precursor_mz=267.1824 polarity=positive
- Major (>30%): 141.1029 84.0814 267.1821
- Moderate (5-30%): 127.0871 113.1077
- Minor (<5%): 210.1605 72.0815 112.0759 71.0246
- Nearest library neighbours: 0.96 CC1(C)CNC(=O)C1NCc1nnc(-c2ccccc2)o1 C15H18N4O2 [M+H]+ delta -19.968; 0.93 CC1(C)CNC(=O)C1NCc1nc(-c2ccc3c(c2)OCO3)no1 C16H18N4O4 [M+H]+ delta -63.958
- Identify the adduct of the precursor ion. [M+H]+
- Candidate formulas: C13H22N4O2 (+3.2 ppm), C8H23ClN8 (+6.4 ppm), C10H26N4O2S (-9.5 ppm); 7 CHNOPSFCl formulas within 10 ppm
- Give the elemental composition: C13H22N4O2
- Note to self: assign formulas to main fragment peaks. 210.1605 C11H20N3O+, 141.1029 C7H13N2O+, 127.0871 C6H11N2O+, 113.1077 C6H13N2+, 84.0814 C5H10N+
- Are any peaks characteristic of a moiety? 72.0815 = valine immonium
- Which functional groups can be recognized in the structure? lactam; secondary amine
- Molecule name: 3-{[(5-tert-butyl-1,3,4-oxadiazol-2-yl)methyl]amino}-4,4-dimethylpyrrolidin-2-one
- Annotation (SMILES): CC(C)(C)c1nnc(CNC2C(=O)NCC2(C)C)o1
- Instrument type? Bruker timsTOF Pro 2
- Which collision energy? stepped 20/40/60 eV
- Collision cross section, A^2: 168.4
